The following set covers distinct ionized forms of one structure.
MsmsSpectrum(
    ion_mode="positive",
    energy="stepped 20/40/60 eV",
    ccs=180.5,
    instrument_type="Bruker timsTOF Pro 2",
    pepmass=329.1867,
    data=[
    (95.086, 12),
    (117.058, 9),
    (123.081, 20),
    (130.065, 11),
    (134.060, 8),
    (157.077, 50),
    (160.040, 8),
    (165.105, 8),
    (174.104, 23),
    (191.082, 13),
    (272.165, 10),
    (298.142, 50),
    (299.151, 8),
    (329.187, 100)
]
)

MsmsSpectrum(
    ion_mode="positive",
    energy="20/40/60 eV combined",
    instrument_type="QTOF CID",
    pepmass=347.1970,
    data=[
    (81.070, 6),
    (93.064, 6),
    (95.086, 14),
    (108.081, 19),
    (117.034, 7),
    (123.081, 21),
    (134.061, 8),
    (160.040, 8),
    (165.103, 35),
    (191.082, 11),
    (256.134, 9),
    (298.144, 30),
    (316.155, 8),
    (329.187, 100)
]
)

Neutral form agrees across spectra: 346.1900 from 329.1867 as [M+H-H2O]+, 346.1897 from 347.1970 as [M+H]+.
1. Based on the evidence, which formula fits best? C19H26N2O4
2. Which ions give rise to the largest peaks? from the [M+H-H2O]+ precursor, 298.142 C18H20NO3+, 191.082 C10H11N2O2+, 157.077 C10H9N2+, 123.081 C8H11O+, 95.086 C7H11+
3. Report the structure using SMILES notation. C1CCCCC1(CC(=O)O)CC(=O)Nc1cc(C(=O)NC)ccc1C
